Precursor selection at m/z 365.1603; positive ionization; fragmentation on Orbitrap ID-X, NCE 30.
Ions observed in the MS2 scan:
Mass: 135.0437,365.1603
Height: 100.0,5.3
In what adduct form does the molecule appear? [M+H]+
Formula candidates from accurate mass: C10H18F2N10O3 (-0.3 ppm), C16H24F3N2O2P (+0.8 ppm), C20H20N4O3 (-1.4 ppm); 40 CHNOPSFCl formulas within 5 ppm
Which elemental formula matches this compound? C20H20N4O3
Report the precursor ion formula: C20H21N4O3+
Can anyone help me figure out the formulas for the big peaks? 135.0437 C8H7O2+
Diagnostic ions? 135.0437 = methylenedioxybenzyl or methoxybenzoyl
Write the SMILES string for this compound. COc1ccc(C(=O)N2CCN(c3ccc(-c4ccco4)nn3)CC2)cc1
